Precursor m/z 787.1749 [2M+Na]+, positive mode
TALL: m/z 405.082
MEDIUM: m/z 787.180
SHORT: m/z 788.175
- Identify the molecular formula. C19H18N4OS2
- Instrument: Bruker timsTOF Pro 2
- Which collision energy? 20 eV
- Collision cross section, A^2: 278.0
